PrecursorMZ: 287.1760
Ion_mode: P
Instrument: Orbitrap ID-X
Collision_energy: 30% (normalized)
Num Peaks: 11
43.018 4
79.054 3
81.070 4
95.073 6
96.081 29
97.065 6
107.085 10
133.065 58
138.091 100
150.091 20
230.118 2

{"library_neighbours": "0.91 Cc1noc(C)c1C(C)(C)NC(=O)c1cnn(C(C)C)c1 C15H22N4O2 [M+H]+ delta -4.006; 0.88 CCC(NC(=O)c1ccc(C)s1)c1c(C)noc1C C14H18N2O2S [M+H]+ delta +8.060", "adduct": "[M+H]+", "formula": "C17H22N2O2", "fragments": "150.091 C9H12NO+, 138.091 C8H12NO+, 133.065 C9H9O+, 107.085 C8H11+, 96.081 C6H10N+", "smiles": "CCC(NC(=O)c1ccc(C)cc1C)c1c(C)noc1C"}
